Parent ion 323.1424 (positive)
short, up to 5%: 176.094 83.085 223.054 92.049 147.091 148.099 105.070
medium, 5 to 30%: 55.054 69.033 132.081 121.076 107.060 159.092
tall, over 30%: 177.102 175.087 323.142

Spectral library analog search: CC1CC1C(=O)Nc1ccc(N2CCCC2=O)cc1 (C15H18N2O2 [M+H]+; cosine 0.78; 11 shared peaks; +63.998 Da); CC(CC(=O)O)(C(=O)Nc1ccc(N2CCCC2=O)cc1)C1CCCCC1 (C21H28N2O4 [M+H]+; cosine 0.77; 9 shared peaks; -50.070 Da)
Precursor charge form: [M+H]+
So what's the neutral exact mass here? 322.1351
Which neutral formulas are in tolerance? C16H22N2O3S (0.0 ppm), C16H19F5O (-1.5 ppm), C24H18O (-2.0 ppm), C13H23FN2O4S (-3.5 ppm), C11H22F4N2O2S (+4.1 ppm); 21 CHNOPSFCl formulas within 5 ppm
Molecular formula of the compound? C16H22N2O3S
Write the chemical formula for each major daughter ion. 177.102 C10H13N2O+, 175.087 C10H11N2O+, 132.081 C9H10N+, 69.033 C4H5O+, 55.054 C4H7+
Rings/DBs: 7
Structure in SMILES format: O=C1CCCN1c1ccc(NS(=O)(=O)C2CCCCC2)cc1
Instrument: Orbitrap ID-X
Which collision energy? merged NCE 20/30/60
